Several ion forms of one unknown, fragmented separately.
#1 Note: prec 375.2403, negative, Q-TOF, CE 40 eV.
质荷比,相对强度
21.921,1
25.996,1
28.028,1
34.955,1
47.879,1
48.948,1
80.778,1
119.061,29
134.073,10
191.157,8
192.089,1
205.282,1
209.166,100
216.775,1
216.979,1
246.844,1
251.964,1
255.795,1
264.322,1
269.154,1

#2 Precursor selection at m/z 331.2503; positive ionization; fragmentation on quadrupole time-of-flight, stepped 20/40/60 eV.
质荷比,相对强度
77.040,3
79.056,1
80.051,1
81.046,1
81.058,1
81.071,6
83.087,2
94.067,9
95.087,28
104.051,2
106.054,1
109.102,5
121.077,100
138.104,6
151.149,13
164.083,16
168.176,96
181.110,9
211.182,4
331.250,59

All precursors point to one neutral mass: 330.2421 from 375.2403 as [M+HCOO]-; 330.2430 from 331.2503 as [M+H]+.
{"formula": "C19H30N4O", "fragments": "from the [M+H]+ precursor, 168.176 C11H22N+, 164.083 C8H10N3O+, 151.149 C11H19+, 121.077 C7H9N2+, 95.087 C7H11+", "smiles": "O=C(NC1CCC2(CCCCC2)CC1)NC1CCc2cn[nH]c2C1"}
